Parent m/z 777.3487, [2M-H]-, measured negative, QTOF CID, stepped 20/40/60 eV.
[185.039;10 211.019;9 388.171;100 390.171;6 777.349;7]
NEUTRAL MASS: 389.1773
FORMULA: C20H27N3O3S
RDBE: 9
SMILES: CC(C)C(CNC(=O)NCc1cccc(S(N)(=O)=O)c1)Cc1ccccc1
NAME: 1-(2-benzyl-3-methylbutyl)-3-[(3-sulfamoylphenyl)methyl]urea
